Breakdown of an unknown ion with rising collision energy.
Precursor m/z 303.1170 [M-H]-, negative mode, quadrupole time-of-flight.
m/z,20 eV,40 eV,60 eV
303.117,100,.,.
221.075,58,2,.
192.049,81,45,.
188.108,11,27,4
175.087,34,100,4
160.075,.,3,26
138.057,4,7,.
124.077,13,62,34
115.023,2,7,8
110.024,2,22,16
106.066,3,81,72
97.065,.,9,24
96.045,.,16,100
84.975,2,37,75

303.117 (C16H19N2O2S-) rules the low-energy spectrum, and 96.045 (C5H6NO-) rules the high-energy one.
1. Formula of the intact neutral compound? C16H20N2O2S
2. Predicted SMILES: Cc1ccccc1NC(=O)C1CSCN1C(=O)C1CCC1
